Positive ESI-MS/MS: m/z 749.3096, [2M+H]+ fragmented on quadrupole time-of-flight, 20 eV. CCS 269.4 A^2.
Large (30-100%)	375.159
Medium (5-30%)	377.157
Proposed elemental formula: C19H23ClN4O2. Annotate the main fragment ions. 375.159 C19H24ClN4O2+.
